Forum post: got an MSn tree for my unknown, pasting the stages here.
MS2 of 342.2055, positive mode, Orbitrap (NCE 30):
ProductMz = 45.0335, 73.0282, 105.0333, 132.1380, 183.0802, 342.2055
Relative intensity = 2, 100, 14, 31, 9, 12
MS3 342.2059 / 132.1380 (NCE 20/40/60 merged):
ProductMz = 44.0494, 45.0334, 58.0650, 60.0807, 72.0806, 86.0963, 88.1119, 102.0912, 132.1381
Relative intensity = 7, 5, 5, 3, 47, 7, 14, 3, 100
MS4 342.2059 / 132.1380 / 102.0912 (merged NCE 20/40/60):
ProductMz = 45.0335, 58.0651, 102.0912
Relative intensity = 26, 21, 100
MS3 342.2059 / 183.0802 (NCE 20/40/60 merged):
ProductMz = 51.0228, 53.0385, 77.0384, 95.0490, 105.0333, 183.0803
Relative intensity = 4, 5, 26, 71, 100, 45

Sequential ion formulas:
C21H28NO3+, minus C14H10O2 gives C7H18NO+, minus C2H6 gives C5H12NO+
C21H28NO3+, minus C8H17NO2 gives C13H11O+
Question: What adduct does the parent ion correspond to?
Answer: [M]+
Question: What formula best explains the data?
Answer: C21H28NO3+
Question: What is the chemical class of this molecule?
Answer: Benzene and substituted derivatives / Diphenylmethanes
Question: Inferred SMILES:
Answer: CC[N+](C)(CC)CCOC(=O)C(O)(c1ccccc1)c1ccccc1
Question: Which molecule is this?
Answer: Methylbenactyzium
